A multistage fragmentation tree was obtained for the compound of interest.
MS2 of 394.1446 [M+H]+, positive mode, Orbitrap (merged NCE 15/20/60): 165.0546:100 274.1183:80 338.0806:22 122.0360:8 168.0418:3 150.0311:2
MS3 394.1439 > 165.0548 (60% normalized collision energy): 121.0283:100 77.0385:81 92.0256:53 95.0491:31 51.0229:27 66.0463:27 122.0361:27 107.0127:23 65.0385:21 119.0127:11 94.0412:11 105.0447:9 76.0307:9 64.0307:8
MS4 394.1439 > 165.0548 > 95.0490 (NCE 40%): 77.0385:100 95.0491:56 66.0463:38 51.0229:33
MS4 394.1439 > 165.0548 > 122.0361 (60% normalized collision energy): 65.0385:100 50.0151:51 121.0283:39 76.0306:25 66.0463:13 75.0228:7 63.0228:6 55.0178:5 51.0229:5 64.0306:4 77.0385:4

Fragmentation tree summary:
C18H24N3O5S+ -(C9H15N3O2S)-> C9H9O3+ -(C3H2O2)-> C6H7O+
C18H24N3O5S+ -(C9H15N3O2S)-> C9H9O3+ -(C2H3O)-> C7H6O2+
What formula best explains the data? C18H23N3O5S
Identify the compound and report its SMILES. O=S1(=O)Cc2nn(C(C)(C)C)c(NC(=O)c3cccc(OC)c3OC)c2C1
